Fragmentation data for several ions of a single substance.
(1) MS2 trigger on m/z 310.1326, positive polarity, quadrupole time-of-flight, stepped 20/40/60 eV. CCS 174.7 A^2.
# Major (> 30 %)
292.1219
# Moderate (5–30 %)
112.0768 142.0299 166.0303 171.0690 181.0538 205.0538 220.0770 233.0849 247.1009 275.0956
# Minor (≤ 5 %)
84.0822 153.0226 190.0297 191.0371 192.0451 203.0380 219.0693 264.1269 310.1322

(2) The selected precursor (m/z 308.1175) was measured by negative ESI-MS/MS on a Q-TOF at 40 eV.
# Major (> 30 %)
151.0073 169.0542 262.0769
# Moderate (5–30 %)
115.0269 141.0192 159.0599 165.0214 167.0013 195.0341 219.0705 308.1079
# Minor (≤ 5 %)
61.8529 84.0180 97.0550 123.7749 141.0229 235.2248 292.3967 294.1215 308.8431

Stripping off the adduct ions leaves 309.1253 from 310.1326 as [M+H]+; 309.1248 from 308.1175 as [M-H]-.
Formula	C15H20ClN3O2
Fragments	from the [M+H]+ precursor, 292.1219 C15H19ClN3O+; 275.0956 C15H16ClN2O+; 233.0849 C13H14ClN2+; 205.0538 C11H10ClN2+; 142.0299 C9H4NO+
Smiles	CCNc1ccc(Cl)cc1NC(=O)C1CCCCC(=O)N1
Name	N-[5-chloro-2-(ethylamino)phenyl]-7-oxoazepane-2-carboxamide
